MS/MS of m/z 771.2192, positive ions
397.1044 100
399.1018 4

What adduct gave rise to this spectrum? [2M+Na]+
Predicted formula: C18H19ClN4O3
Formula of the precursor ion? C36H38Cl2N8NaO6+
What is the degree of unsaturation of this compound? 11
Which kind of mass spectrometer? Bruker timsTOF Pro 2
Collision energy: 20 eV
CCS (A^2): 274.9
